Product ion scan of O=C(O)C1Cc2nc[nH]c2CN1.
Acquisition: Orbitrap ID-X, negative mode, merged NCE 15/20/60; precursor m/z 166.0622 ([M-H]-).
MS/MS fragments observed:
80.0375(8)
106.0405(4)
107.0484(18)
122.0719(100)
166.0619(4)
